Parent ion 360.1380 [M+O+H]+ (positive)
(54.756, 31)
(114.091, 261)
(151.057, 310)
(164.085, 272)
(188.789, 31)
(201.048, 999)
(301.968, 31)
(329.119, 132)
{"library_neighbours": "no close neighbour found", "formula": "C18H21N3O2S", "fragments": "329.119 C17H19N3O2S+, 201.048 C11H9N2S+, 114.091 C6H12NO+", "smiles": "Cc1nc(-c2cccc(CNC(=O)C3CC(C)CC(=O)N3)c2)cs1", "instrument": "Bruker timsTOF Pro 2", "collision_energy": "40 eV", "ccs": "186.7"}
